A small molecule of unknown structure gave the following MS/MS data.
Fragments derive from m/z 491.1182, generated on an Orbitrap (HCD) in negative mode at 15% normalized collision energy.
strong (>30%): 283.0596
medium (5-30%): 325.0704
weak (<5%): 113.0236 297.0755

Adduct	[M+HCOO]-
Formula	C22H22O10
Np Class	Polyketides; Polycyclic aromatic polyketides; Anthraquinones and anthrones
Name	Rheochrysin
Smiles	COc1cc(OC2OC(CO)C(O)C(O)C2O)c2c(c1)C(=O)c1cc(C)cc(O)c1C2=O
Reported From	Fallopia multiflora, Dermocybe canaria and 4 more
